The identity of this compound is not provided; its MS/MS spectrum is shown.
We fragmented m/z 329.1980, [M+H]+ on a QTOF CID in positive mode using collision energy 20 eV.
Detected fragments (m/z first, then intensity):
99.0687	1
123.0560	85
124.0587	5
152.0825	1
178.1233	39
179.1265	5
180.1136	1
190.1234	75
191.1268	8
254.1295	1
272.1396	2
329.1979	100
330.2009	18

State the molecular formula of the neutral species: C18H24N4O2. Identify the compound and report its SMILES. Cc1nn(C)cc1C(=O)NCC1OCCN(C)C1c1ccccc1.
